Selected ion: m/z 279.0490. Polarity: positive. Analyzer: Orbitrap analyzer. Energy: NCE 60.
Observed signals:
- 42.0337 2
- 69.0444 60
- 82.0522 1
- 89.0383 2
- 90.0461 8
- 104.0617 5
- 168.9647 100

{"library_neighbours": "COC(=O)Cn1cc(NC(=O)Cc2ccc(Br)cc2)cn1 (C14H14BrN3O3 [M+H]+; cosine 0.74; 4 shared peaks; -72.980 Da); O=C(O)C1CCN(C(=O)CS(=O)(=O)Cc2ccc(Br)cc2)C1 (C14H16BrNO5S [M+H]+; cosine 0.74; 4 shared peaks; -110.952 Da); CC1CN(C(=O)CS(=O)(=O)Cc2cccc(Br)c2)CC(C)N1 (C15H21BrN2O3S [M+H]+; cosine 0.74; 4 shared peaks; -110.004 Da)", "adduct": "[M+H]+", "formula": "C13H15BrN2", "fragments": "168.9647 C7H6Br+, 104.0617 C8H8+, 90.0461 C7H6+, 69.0444 C3H5N2+", "smiles": "Brc1ccc(CCCCn2ccnc2)cc1", "name": "Heme Oxygenase-1-IN-1"}
